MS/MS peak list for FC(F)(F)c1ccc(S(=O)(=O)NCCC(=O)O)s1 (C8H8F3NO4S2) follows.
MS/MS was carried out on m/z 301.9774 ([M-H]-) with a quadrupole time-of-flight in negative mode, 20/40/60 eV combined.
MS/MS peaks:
301.9780 15 C8H7F3NO4S2-
229.9570 100 C5H3F3NO2S2-
150.9831 7 C5H2F3S-
145.9879 3
77.9661 24 NO2S-
Collision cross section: 153.7
